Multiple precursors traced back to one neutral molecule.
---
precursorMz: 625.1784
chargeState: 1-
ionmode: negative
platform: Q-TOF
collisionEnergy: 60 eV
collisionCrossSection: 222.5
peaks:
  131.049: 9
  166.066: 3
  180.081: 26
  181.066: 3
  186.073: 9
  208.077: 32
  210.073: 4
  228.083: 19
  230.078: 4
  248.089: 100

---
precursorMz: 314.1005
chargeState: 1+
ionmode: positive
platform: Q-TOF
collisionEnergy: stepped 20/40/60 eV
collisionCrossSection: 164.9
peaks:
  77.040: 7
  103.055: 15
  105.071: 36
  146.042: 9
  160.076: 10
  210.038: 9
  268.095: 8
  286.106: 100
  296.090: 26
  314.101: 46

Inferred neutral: 313.0928 from 625.1784 as [2M-H]-; 313.0932 from 314.1005 as [M+H]+
Molecular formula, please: C15H14F3NO3. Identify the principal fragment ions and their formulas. from the [M+H]+ precursor, 296.090 C15H13F3NO2+, 286.106 C14H15F3NO2+, 268.095 C14H13F3NO+, 210.038 C7H7F3NO3+, 160.076 C10H10NO+. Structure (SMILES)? O=C(C1Cc2ccccc21)N1CCC(C(=O)O)(C(F)(F)F)C1.
